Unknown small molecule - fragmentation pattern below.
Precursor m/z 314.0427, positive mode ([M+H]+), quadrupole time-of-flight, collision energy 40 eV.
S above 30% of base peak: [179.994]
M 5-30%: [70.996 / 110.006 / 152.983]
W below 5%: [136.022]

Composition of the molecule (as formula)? C15H11N3OS2
Compound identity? 4-methyl-2-oxo-1-{[2-(thiophen-3-yl)-1,3-thiazol-4-yl]methyl}-1,2-dihydropyridine-3-carbonitrile
Predicted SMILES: Cc1ccn(Cc2csc(-c3ccsc3)n2)c(=O)c1C#N
